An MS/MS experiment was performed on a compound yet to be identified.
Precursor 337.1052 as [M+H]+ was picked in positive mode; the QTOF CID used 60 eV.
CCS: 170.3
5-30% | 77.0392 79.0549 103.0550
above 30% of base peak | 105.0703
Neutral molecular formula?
C16H20N2O2S2
2D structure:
Cc1ccccc1CS(=O)(=O)N1CCCCC1c1nccs1
